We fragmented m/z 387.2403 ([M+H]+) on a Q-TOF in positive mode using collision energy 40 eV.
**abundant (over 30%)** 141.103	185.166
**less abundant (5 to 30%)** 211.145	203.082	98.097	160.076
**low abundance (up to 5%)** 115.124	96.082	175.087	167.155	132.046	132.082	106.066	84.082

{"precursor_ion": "C21H31N4O3+", "formula": "C21H30N4O3", "rdbe": "9", "smiles": "CC(C)C(=O)NCC1CCCN(C(=O)NC2CCN(c3ccccc3)C2=O)C1"}
